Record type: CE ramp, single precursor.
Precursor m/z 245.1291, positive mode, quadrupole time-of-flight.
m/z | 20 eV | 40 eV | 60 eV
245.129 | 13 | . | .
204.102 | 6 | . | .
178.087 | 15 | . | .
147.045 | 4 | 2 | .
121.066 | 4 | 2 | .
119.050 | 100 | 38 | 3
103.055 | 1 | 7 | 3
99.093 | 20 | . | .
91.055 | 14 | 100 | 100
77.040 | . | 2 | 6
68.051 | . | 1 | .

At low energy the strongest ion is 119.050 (C8H7O+), but at high energy 91.055 (C7H7+) outgrows it.
{"adduct": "[M+H]+", "fragments": "178.087 C10H12NO2+, 119.050 C8H7O+, 99.093 C5H11N2+, 91.055 C7H7+", "formula": "C14H16N2O2", "smiles": "CC(CC#N)N(C)C(=O)C1Cc2ccccc2O1"}
